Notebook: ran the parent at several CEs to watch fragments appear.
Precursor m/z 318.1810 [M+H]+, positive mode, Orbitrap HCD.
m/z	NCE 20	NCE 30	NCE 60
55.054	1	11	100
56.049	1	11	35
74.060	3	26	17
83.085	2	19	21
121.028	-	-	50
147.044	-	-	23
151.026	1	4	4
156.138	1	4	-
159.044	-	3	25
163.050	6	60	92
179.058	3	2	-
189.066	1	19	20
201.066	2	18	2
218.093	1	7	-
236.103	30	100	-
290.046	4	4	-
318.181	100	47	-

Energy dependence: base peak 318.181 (C17H24N3O3+) at low CE -> 55.054 (C4H7+) at high CE.
1. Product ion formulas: 236.103 C11H14N3O3+; 201.066 C11H9N2O2+; 189.066 C10H9N2O2+; 163.050 C8H7N2O2+; 159.044 C10H7O2+; 147.044 C9H7O2+; 83.085 C6H11+; 74.060 C3H8NO+
2. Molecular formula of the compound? C17H23N3O3
3. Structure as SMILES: OC(CNC1CCCCC1)COc1ccc(-c2nnco2)cc1
